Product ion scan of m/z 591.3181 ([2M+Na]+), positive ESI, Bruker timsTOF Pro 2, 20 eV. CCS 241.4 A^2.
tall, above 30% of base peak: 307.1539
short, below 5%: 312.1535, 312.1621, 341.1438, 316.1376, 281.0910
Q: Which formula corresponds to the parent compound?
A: C16H20N4O
Q: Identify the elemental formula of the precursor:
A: C32H40N8NaO2+
Q: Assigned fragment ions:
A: 307.1539 C16H20N4NaO+
